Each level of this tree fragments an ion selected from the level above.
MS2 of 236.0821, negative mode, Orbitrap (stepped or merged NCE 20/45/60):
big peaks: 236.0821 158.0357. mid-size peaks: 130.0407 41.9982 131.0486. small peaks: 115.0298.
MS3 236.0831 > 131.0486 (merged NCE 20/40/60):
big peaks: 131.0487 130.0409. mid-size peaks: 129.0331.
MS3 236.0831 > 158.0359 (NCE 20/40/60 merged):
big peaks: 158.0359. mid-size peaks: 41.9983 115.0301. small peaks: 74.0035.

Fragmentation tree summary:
C14H10N3O- -(C7H5O)-> C7H5N3-
C14H10N3O- -(C6H6)-> C8H4N3O-
{"adduct": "[M-H]-", "formula": "C14H11N3O", "class": "Organoheterocyclic compounds / Pyrrolopyridines", "name": "OAC1", "smiles": "c1cccc(C(=O)Nc2cc3cc[nH]c3cn2)c1"}
